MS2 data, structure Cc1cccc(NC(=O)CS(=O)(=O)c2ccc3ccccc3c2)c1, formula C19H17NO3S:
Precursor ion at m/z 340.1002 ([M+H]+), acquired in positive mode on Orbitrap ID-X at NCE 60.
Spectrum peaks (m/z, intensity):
Dominant (above 30% of base peak): 108.0805 [C7H10N+] 155.0602 145.0646 | Intermediate (5-30%): 93.0570 [C6H7N+] 131.0727 [C9H9N+] 91.0539 [C7H7+] | Minor (below 5%): 109.0645 127.0542 [C10H7+]
